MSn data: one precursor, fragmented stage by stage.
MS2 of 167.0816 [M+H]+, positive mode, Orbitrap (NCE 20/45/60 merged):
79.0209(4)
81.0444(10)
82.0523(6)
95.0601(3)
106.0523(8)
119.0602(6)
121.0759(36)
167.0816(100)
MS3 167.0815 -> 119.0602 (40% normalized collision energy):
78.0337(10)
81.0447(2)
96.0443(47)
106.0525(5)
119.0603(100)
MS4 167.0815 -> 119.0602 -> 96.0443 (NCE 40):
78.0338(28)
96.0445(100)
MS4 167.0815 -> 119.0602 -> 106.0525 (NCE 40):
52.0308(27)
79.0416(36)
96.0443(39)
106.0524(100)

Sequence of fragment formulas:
C8H11N2O2+ -(CH4O2)-> C7H7N2+ -(CH)-> C6H6N2+
FORMULA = C8H10N2O2
SMILES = O=C(O)C1CCn2ccnc2C1
